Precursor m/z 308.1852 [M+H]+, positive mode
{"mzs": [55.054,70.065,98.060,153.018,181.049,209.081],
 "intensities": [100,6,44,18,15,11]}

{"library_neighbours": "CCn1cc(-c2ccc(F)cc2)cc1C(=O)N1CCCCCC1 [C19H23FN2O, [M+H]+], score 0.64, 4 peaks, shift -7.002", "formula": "C17H25NO4", "precursor_ion": "C17H26NO4+", "fragments": "209.081 C11H13O4+; 98.060 C5H8NO+; 55.054 C4H7+", "rdbe": "6", "smiles": "c1(OCC)c(OCC)cc(C(=O)N2CCCC2)cc1OCC", "name": "1-(3,4,5-triethoxybenzoyl)pyrrolidine", "instrument": "Orbitrap ID-X", "collision_energy": "60% (normalized)"}
